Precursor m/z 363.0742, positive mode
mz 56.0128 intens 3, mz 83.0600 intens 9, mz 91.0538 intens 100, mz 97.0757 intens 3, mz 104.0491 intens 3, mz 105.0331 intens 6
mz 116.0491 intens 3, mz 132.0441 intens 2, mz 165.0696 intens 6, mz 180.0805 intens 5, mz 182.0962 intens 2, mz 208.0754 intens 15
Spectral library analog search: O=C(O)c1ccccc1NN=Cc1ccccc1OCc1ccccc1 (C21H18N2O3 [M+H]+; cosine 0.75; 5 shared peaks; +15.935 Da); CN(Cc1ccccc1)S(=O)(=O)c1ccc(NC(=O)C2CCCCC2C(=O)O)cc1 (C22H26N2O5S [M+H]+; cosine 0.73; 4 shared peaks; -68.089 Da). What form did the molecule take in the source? [M+H]+. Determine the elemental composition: C16H15N2O6P. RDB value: 11. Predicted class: Diphenylmethanes. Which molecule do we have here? Fosphenytoin. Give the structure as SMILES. O=C1NC(c2ccccc2)(c2ccccc2)C(=O)N1COP(=O)(O)O. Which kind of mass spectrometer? Orbitrap ID-X. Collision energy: NCE 60.
